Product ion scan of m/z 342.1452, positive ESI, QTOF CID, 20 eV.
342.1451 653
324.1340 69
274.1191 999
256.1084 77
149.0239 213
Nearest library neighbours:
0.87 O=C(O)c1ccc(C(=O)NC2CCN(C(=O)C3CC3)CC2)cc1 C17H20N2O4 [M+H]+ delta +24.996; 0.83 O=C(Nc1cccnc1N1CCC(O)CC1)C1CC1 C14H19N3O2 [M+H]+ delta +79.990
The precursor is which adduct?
[M+H]+
Top-ranked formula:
C18H19N3O4
What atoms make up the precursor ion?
C18H20N3O4+
Detected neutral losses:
H2O (water) to 324.1340
In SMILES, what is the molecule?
C1(c2nc(C3CCCN(C(=O)c4cccc(C(=O)O)c4)C3)no2)CC1
